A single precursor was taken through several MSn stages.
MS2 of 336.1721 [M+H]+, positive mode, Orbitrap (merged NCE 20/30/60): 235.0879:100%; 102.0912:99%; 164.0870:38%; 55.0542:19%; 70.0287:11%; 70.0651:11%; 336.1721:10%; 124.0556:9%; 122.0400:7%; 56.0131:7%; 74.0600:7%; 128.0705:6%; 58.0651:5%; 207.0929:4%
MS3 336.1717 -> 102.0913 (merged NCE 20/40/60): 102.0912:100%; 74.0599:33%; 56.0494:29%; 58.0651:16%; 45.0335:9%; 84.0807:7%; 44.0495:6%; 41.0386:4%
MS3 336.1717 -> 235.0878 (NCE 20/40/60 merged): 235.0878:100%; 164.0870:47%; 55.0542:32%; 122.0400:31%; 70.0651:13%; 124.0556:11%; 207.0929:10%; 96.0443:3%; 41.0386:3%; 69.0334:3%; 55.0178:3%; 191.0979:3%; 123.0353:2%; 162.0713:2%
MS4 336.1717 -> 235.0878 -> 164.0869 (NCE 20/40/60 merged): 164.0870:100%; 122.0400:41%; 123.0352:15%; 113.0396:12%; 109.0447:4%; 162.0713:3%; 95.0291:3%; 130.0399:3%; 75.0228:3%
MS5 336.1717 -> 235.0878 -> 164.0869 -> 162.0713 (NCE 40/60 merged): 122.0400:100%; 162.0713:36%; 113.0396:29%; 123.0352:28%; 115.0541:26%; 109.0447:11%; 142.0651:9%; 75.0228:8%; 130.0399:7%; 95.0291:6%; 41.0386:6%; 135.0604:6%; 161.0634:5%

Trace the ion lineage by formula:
C17H23FN3O3+ -(C12H11FN2O2)-> C5H12NO+
C17H23FN3O3+ -(C5H11NO)-> C12H12FN2O2+ -(C2HNO2)-> C10H11FN+ -(H2)-> C10H9FN+
formula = C17H22FN3O3
smiles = O=C(NC1CCCN(c2ccccc2F)C1=O)N1CCCOCC1
